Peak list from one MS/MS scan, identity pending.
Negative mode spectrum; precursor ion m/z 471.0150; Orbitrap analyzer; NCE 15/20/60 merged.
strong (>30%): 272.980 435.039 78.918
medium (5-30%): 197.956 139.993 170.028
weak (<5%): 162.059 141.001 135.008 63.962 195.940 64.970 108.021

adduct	[M+Cl]-
fragments	435.039 C19H20BrN2O3S-, 197.956 C7H5BrNO-, 170.028 C7H8NO2S-, 162.059 C6H12NO2S-, 78.918 Br-
neutral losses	ClH (hydrogen chloride) to 435.039
formula	C19H21BrN2O3S
rdbe	10
smiles	CN(C1CCCC1)S(=O)(=O)c1ccc(C(=O)Nc2cccc(Br)c2)cc1
